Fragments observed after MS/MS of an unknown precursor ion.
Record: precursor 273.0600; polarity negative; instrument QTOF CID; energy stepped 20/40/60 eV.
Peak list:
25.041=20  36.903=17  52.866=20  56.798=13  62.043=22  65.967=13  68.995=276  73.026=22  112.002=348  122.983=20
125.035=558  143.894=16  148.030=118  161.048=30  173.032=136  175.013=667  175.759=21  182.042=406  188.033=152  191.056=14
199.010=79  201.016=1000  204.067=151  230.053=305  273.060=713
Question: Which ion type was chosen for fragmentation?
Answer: [M-H]-
Question: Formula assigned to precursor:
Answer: C10H8F3N4O2-
Question: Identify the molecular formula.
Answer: C10H9F3N4O2
Question: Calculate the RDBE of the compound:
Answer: 7
Question: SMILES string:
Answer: O=C1CN(c2ccc(C(F)(F)F)nn2)CC(=O)N1C
Question: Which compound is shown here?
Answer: 1-methyl-4-[6-(trifluoromethyl)pyridazin-3-yl]piperazine-2,6-dione
